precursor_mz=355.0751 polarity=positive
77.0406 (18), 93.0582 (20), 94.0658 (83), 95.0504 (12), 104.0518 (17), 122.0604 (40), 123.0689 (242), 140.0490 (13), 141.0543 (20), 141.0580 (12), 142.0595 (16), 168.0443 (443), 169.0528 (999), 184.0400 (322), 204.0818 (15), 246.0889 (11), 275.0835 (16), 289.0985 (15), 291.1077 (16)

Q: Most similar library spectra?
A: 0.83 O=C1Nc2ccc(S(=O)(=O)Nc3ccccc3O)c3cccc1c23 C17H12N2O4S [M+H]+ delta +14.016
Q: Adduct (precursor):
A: [M+H]+
Q: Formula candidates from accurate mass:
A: C18H14N2O4S (+1.1 ppm), C21H11ClN4 (+1.7 ppm), C16H16F2N2OS2 (+1.7 ppm), C17H17Cl2FN2O (-6.7 ppm), C10H11ClN10O3 (-7.3 ppm); 138 CHNOPSFCl formulas within 10 ppm
Q: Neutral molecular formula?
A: C18H14N2O4S
Q: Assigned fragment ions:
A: 168.0443 C11H6NO+, 123.0689 C7H9NO+, 94.0658 C6H8N+
Q: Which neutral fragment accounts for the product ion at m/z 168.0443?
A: C7H9NO3S
Q: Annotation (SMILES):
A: COc1cccc(NS(=O)(=O)c2ccc3c4c(cccc24)C(=O)N3)c1
Q: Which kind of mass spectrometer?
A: Bruker timsTOF Pro 2
Q: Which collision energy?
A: 40 eV
Q: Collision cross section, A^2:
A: 271.9
